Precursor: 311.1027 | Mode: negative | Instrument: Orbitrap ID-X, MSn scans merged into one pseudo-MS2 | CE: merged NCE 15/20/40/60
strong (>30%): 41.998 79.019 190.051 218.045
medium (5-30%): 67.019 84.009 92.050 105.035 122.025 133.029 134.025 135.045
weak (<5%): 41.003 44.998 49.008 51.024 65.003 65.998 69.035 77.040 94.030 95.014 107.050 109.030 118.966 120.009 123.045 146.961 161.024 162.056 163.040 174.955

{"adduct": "[M-H]-", "neutral_mass": "312.1110", "fragments": "218.045 C11H8NO4-; 190.051 C10H8NO3-; 135.045 C8H7O2-; 92.050 C6H6N-; 84.009 C3H2NO2-; 79.019 C5H3O-; 67.019 C4H3O-; 41.998 CNO-", "formula": "C17H16N2O4", "rdbe": "11", "groups": "alcohol, urea, benzene ring, furan", "smiles": "O=C(NCC(O)c1ccc(-c2ccco2)o1)Nc1ccccc1"}
